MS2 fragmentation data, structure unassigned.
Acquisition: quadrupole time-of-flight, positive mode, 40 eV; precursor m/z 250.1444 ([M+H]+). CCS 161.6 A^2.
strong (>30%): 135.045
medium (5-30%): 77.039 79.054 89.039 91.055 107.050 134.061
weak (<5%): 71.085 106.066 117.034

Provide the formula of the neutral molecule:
C14H19NO3
Top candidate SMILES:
CC(C)C(C)C(=O)NCc1cccc(C(=O)O)c1
